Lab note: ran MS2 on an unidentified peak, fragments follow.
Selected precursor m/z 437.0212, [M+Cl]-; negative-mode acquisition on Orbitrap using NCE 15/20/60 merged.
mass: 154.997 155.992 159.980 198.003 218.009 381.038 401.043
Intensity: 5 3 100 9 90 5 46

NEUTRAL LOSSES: ClH (hydrogen chloride) to 401.043
FORMULA: C16H16F2N2O4S2
GROUPS: amide, sulfonamide, thioether, benzene ring, aryl fluoride
SMILES: NC(=O)COc1c(F)cc(SCCNS(=O)(=O)c2ccccc2)cc1F
NAME: PEPA
